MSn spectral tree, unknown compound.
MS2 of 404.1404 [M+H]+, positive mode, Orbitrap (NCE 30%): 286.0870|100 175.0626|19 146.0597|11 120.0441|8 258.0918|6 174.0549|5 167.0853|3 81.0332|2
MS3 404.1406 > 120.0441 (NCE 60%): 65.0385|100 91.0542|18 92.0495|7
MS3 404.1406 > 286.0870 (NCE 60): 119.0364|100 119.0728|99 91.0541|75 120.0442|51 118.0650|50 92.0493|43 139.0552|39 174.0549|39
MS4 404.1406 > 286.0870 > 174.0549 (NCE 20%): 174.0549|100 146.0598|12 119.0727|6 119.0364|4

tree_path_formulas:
C23H19FN3O3+ -(C16H13FN2O2)-> C7H6NO+
Q: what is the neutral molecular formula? C23H18FN3O3. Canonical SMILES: CC(Oc1ccccc1F)C(=O)Nc1ccc(-c2nc(-c3ccccc3)no2)cc1.
